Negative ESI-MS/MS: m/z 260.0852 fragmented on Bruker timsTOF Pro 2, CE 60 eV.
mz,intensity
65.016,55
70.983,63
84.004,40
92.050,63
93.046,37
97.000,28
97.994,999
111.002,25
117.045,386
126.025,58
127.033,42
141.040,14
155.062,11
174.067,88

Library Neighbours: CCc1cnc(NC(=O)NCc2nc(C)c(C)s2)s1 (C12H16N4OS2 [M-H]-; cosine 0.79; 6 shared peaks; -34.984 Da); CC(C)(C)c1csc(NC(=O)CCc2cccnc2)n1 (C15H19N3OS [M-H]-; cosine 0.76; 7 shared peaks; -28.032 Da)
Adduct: [M-H]-
Formula: C13H15N3OS
Rdbe: 8
Smiles: CCc1csc(NC(=O)CNc2ccccc2)n1
Name: N-(4-ethyl-1,3-thiazol-2-yl)-2-(phenylamino)acetamide
